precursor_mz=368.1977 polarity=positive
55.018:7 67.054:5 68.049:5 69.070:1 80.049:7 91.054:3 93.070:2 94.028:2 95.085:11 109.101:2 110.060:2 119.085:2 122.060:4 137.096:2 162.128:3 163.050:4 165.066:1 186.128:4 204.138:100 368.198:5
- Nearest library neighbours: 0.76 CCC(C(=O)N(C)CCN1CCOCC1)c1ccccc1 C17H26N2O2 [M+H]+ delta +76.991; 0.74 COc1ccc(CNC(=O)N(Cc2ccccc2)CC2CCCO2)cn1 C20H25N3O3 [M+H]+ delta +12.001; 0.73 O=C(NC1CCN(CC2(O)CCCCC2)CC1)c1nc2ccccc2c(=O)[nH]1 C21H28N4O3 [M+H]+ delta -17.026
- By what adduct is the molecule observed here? [M+H]+
- Neutral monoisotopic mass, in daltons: 367.1896
- What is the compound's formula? C21H25N3O3
- Structure, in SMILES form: O=C(CC1(Cn2cccc2)CCCCC1)Nc1ccc2c(c1)OCC(=O)N2
- MS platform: Orbitrap ID-X
- CE: merged NCE 15/20/60
